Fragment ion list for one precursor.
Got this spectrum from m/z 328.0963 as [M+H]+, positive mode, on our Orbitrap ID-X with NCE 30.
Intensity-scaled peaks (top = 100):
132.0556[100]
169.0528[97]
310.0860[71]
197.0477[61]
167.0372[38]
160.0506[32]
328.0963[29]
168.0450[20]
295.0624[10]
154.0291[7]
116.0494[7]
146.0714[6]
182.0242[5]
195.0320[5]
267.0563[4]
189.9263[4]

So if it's [M+H]+, the molecule itself is 328.0963 - 1.0073 = 327.0890 Da.
33 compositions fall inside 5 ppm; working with C16H14ClN5O (+1.0 ppm; RDBE 12).
Key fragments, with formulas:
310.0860 C16H13ClN5+, loss of water (H2O)
295.0624 C15H10ClN5+, loss of CH5O
197.0477 C9H10ClN2O+, loss of C7H5N3
169.0528 C8H10ClN2+, loss of C8H5N3O
167.0372 C8H8ClN2+, loss of C8H7N3O
160.0506 C8H6N3O+, loss of C8H9ClN2
132.0556 C7H6N3+, loss of C9H9ClN2O
The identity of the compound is CN(C)c1c(Cl)cccc1NC(=O)c1nnc2ccccc2n1, formula C16H14ClN5O.
